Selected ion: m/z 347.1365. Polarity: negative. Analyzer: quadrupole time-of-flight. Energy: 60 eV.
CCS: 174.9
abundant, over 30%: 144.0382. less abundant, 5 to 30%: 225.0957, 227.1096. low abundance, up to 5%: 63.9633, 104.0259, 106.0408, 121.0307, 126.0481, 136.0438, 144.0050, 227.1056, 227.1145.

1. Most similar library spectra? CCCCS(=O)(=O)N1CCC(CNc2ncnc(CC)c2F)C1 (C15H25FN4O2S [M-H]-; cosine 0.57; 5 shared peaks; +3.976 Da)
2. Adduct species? [M-H]-
3. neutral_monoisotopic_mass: 348.1432
4. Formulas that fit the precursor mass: C12H16F4N8 (+1.1 ppm), C14H22F2N4O2S (+1.8 ppm), C11H21ClF4N6 (-4.2 ppm), C16H29ClN2S2 (-6.6 ppm), C16H21ClN6O (-7.9 ppm); 69 CHNOPSFCl formulas within 10 ppm
5. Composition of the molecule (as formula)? C14H22F2N4O2S
6. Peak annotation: 225.0957 C10H11F2N4-, 144.0382 C5H4F2N3-, 104.0259 C5H2N3-
7. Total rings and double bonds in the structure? 5
8. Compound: N-{[1-(butane-1-sulfonyl)pyrrolidin-3-yl]methyl}-4-(difluoromethyl)pyrimidin-2-amine
9. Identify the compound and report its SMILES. CCCCS(=O)(=O)N1CCC(CNc2nccc(C(F)F)n2)C1
